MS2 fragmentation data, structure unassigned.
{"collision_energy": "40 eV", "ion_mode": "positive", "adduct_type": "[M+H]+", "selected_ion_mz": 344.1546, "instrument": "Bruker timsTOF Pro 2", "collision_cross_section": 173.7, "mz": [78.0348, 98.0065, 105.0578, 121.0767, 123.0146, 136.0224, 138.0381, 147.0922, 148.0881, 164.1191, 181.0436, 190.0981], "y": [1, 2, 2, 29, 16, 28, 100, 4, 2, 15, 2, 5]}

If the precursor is [M+H]+, then M = 344.1546 - 1.0073 = 343.1473 Da.
Formula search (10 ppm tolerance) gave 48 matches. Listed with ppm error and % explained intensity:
C17H21N5OS +1.9 ppm, 100%
C13H21N5O6 -5.4 ppm, 100%
C14H25N5OS2 -8.0 ppm, 100%
On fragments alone C17H21N5OS and C13H21N5O6 are a draw. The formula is C17H21N5OS (+1.9 ppm, RDBE 10).
Observed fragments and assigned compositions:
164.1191 C9H14N3+, loss of C8H8N2OS
138.0381 C7H8NS+, loss of C10H14N4O
136.0224 C7H6NS+, loss of C10H16N4O
123.0146 C6H5NS+, loss of C11H17N4O
121.0767 C7H9N2+, loss of C10H13N3OS
Best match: N-[cyclopropyl(1,3-thiazol-2-yl)methyl]-4-(pyridin-2-yl)piperazine-1-carboxamide (C17H21N5OS), SMILES C(=O)(NC(c1nccs1)C1CC1)N1CCN(c2ccccn2)CC1
